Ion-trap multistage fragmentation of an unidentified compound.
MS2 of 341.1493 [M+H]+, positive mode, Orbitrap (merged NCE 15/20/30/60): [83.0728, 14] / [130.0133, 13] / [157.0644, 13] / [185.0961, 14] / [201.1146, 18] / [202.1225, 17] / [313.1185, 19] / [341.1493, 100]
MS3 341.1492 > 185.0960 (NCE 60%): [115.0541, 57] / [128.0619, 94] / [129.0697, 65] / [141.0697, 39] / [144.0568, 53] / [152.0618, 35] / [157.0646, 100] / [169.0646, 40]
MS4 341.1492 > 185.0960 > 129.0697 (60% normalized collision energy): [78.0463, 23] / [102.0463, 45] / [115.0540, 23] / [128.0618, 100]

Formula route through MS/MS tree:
C19H21N2O4+ -(C6H8N2O3)-> C13H13O+ -(C3H4O)-> C10H9+
Which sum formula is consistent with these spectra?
C19H20N2O4
Predicted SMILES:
CCOc1nc(C(=O)N2CCCC3(C=Cc4ccccc4O3)C2)co1
